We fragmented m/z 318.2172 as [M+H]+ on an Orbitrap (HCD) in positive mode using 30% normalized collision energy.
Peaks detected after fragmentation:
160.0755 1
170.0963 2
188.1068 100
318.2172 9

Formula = C18H27N3O2
Smiles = CN1CCOC(CNC(=O)c2ccccc2N2CCCCC2)C1
